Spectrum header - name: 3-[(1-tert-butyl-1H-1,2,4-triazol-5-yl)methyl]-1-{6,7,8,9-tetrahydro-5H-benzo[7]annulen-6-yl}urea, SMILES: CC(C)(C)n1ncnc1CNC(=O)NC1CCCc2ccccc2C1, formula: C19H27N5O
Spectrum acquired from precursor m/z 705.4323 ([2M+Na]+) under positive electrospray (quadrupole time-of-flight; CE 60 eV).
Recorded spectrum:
mass_to_charge = [98.096,121.049,177.115,203.090,308.148,364.211]
I = [4,3,3,13,84,100]
ann = ["","C3H6N4Na+","","C8H12N4NaO+","C15H19N5NaO+","C19H27N5NaO+"]
